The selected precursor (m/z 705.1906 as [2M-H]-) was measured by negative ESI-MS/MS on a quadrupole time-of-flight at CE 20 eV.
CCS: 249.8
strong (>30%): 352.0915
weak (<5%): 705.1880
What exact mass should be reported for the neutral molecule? 353.0987. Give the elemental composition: C16H14F3N3O3. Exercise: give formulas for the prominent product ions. 352.0915 C16H13F3N3O3-.
